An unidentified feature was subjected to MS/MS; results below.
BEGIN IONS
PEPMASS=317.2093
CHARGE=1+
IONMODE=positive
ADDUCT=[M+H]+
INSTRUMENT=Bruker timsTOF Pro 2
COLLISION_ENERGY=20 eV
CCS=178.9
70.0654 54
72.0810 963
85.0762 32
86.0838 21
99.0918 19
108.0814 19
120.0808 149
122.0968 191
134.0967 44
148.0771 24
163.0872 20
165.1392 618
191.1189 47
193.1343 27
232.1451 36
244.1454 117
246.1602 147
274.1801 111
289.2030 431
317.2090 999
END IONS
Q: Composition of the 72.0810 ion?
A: C4H10N+
Q: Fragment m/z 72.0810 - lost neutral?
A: C12H15N5O
Q: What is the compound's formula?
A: C16H24N6O
Q: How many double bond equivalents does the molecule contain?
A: 8
Q: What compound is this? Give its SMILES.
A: o1nc(C2(C)CC2)nc1C1CCc2nnn(CCN(C)C)c2C1
